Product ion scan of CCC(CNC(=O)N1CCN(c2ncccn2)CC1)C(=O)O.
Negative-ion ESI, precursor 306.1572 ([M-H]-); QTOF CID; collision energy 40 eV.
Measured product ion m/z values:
peak_list:
  - [81.0471, 0.060, "C4H5N2-"]
  - [87.0454, 1.000, "C4H7O2-"]
  - [92.0260, 0.081, "C4H2N3-"]
  - [94.0407, 0.565, "C4H4N3-"]
  - [108.0570, 0.034, "C5H6N3-"]
  - [116.0500, 0.030]
  - [142.0501, 0.043, "C6H8NO3-"]
  - [163.0989, 0.838, "C8H11N4-"]
Ion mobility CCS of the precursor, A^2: 181.3
